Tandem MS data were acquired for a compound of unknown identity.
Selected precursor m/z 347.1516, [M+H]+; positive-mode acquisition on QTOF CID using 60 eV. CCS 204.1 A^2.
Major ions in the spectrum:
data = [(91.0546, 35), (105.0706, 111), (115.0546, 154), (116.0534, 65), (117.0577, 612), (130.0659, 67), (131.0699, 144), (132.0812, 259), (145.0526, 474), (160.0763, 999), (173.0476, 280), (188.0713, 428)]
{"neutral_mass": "346.1430", "formula": "C20H18N4O2", "smiles": "CC1(C)C(=O)Nc2ccc(C(=O)Nc3ccc(-c4cc[nH]n4)cc3)cc21", "name": "3,3-dimethyl-2-oxo-N-[4-(1H-pyrazol-3-yl)phenyl]-2,3-dihydro-1H-indole-5-carboxamide"}
